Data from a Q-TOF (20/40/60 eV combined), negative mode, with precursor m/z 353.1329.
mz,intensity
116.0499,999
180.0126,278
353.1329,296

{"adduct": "[M-H]-", "formula": "C20H22N2O2S", "precursor_ion": "C20H21N2O2S-", "fragments": "180.0126 C8H6NO2S-; 116.0499 C8H6N-", "rdbe": "11", "smiles": "c1c(C#N)cccc1CS(=O)(=O)N1CCc2c(cccc2C(C)C)C1"}
